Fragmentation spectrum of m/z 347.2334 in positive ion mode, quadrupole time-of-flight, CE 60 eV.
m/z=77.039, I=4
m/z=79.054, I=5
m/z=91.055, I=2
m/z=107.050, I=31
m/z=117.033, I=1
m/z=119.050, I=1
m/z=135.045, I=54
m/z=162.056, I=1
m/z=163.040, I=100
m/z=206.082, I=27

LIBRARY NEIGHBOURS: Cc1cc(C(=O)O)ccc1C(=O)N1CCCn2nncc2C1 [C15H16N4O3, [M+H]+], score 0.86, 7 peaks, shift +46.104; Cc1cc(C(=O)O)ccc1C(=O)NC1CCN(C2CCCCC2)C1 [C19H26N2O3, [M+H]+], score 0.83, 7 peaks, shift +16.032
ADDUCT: [M+H]+
NEUTRAL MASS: 346.2256
FORMULA: C20H30N2O3
SMILES: O=C(c1ccc(C(=O)O)cc1C)N(CCN1CCCCCC1)C(C)C
